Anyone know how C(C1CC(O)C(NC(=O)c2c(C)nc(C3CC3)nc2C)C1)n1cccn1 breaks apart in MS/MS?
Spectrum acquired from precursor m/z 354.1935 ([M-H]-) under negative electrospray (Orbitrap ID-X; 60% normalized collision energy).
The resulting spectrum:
<peaks>
41.998	0.974 = CNO-
66.034	0.211 = C4H4N-
67.030	1.000 = C3H3N2-
147.092	0.843 = C9H11N2-
</peaks>
